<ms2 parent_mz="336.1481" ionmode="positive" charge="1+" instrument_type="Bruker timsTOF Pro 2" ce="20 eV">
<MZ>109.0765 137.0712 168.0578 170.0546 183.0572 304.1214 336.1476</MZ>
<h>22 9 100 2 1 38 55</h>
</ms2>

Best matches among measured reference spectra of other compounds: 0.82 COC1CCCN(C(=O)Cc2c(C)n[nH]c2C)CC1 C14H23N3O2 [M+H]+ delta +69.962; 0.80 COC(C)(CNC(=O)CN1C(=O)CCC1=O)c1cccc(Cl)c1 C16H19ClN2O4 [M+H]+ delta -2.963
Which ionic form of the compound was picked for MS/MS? [M+H]+
MolecularFormula: C17H22ClN3O2
What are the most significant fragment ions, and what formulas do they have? 304.1214 C16H19ClN3O+; 168.0578 C9H11ClN+; 137.0712 C7H9N2O+; 109.0765 C6H9N2+
Molecular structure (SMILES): COC(c1ccccc1Cl)C(C)NC(=O)Cc1c(C)n[nH]c1C
